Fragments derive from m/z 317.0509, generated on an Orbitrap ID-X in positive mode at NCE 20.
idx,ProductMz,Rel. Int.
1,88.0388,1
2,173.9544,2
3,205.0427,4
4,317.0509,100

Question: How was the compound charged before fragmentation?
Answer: [M+H]+
Question: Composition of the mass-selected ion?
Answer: C16H14ClN2OS+
Question: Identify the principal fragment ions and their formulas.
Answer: 205.0427 C10H9N2OS+
Question: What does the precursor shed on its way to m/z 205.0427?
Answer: C6H5Cl
Question: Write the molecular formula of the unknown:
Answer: C16H13ClN2OS
Question: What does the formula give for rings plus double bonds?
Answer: 11
Question: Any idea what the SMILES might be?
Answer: O=c1[nH]c(Cc2ccc(Cl)cc2)nc2sc3c(c12)CCC3
Question: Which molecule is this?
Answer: 2-(4-chlorobenzyl)-3,5,6,7-tetrahydro-4H-cyclopenta[4,5]thieno[2,3-d]pyrimidin-4-one
